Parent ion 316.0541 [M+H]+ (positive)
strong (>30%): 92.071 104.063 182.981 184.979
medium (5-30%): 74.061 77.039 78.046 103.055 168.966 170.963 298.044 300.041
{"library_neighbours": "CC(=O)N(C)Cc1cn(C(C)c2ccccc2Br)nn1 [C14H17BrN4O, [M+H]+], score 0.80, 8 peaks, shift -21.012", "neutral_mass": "315.0470", "formula": "C13H18BrNO3", "precursor_ion": "C13H19BrNO3+", "fragments": "182.981 C8H8Br+; 104.063 C8H8+; 92.071 C3H10NO2+", "diagnostic_ions": "77.039 = phenyl", "smiles": "C(O)C(CO)NC(=O)CC(C)c1ccccc1Br", "name": "3-(2-bromophenyl)-N-(1,3-dihydroxypropan-2-yl)butanamide", "instrument": "Bruker timsTOF Pro 2", "collision_energy": "stepped 20/40/60 eV", "ccs": "157.6"}
